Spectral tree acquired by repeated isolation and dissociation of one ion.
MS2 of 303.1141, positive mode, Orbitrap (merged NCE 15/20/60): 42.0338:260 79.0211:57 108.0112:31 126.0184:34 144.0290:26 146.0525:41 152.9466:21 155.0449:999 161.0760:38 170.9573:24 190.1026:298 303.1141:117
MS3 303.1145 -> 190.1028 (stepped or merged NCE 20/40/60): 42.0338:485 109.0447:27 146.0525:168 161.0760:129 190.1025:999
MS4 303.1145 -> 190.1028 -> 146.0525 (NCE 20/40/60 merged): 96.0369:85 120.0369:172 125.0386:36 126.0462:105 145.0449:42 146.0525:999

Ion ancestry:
C16H16FN2O3+ -(C4H3NO3)-> C12H13FN+ -(C2H6N)-> C10H7F+
So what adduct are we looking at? [M+H]+
Assigned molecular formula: C16H15FN2O3
Can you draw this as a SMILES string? O=C(O)c1coc(CN2CC=C(c3ccc(F)cc3)CC2)n1
